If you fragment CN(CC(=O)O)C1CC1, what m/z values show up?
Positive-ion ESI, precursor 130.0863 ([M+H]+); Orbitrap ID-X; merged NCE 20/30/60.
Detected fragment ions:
41.0385	15 (C3H5+),
42.0337	26 (C2H4N+),
44.0494	36 (C2H6N+),
56.0493	5 (C3H6N+),
70.0649	23 (C4H8N+),
71.0727	29 (C4H9N+),
84.0805	100 (C5H10N+),
102.0911	3 (C5H12NO+),
130.0861	48 (C6H12NO2+)
